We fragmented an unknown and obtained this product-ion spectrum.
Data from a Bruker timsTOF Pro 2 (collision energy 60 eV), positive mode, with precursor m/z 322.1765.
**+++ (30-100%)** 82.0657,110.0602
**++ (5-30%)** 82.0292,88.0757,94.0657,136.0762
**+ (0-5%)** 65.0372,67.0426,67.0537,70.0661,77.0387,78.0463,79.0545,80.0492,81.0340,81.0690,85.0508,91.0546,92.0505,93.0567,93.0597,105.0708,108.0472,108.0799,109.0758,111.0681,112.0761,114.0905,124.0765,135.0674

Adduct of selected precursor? [M+H]+. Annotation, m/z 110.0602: C6H8NO+. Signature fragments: 70.0661 = pyrrolinium (proline/pyrrolidine immonium). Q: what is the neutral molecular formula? C16H23N3O4. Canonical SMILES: COCCN1CC(C(=O)N2CCCC2c2cc(C)no2)CC1=O. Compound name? 1-(2-methoxyethyl)-4-[2-(3-methyl-1,2-oxazol-5-yl)pyrrolidine-1-carbonyl]pyrrolidin-2-one.
